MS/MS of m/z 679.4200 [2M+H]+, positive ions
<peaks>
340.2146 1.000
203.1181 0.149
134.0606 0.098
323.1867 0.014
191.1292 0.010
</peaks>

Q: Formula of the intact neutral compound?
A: C19H25N5O
Q: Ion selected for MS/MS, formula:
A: C38H51N10O2+
Q: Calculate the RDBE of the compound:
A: 10
Q: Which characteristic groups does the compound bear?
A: amide, tertiary amine, benzene ring
Q: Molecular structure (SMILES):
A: CC1c2nnc(C3CCCC3)n2CCN1Cc1ccc(C(N)=O)cc1
Q: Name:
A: 4-({3-cyclopentyl-8-methyl-5H,6H,7H,8H-[1,2,4]triazolo[4,3-a]pyrazin-7-yl}methyl)benzamide
Q: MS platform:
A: Bruker timsTOF Pro 2
Q: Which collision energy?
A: 60 eV
Q: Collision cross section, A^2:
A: 252.4
